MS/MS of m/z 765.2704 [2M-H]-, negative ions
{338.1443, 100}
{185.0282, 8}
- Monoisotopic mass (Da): 383.1403
- From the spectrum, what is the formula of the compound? C18H25NO6S
- What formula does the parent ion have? C36H49N2O12S2-
- What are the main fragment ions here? 338.1443 C17H24NO4S-; 185.0282 C8H9O3S-
- Can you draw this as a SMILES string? COc1ccc(S(=O)(=O)NC2C3CCCOC3C2(C)C)c(CC(=O)O)c1
- Instrument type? Bruker timsTOF Pro 2
- Energy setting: 60 eV
- CCS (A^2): 263.8
